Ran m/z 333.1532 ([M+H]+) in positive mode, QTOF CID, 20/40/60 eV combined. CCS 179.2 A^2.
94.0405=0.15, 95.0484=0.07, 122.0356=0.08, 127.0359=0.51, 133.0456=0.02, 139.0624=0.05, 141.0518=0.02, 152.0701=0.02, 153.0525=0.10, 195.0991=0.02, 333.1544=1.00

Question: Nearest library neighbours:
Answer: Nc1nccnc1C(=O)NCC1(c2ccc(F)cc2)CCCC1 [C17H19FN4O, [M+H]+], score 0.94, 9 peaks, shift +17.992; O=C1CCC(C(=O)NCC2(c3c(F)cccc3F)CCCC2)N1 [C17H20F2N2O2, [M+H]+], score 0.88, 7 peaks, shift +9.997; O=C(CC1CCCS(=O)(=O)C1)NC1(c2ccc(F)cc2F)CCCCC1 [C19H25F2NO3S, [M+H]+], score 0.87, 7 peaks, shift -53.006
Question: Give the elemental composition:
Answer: C17H18F2N4O
Question: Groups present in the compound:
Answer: amide, benzene ring, aryl fluoride
Question: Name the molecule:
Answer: 3-amino-N-{[1-(2,6-difluorophenyl)cyclopentyl]methyl}pyrazine-2-carboxamide
Question: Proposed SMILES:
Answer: Nc1nccnc1C(=O)NCC1(c2c(F)cccc2F)CCCC1
